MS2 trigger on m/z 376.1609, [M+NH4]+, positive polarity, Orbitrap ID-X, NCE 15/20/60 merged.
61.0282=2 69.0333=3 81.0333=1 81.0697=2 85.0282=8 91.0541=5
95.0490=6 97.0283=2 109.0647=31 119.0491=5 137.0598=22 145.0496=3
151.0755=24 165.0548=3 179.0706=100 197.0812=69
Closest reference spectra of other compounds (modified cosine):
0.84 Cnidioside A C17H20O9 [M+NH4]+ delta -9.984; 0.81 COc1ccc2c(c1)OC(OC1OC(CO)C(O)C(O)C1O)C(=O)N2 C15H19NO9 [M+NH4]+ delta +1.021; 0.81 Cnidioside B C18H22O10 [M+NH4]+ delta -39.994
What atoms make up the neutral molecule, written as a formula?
C16H22O9
Which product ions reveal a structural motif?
91.0541 = benzyl/tropylium
Which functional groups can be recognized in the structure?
carboxylic acid; alcohol; methoxy; glycoside; benzene ring
Report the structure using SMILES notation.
COc1c(CCC(=O)O)cccc1OC1OC(CO)C(O)C(O)C1O
